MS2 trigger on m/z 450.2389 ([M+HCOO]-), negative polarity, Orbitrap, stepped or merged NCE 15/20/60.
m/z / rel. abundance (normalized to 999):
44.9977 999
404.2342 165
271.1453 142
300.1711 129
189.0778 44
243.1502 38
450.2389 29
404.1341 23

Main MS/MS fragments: 404.2342 C25H30N3O2-, 300.1711 C17H22N3O2-, 271.1453 C16H19N2O2-, 243.1502 C15H19N2O-. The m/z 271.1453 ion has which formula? C16H19N2O2-. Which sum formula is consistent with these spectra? C25H31N3O2. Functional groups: amide, lactam, tertiary amine, benzene ring, piperidine. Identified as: N-(1-BENZYLPIPERIDIN-4-YL)-5-OXO-1-(2-PHENYLETHYL)PYRROLIDINE-3-CARBOXAMIDE. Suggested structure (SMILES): O=C(NC1CCN(Cc2ccccc2)CC1)C1CC(=O)N(CCc2ccccc2)C1.
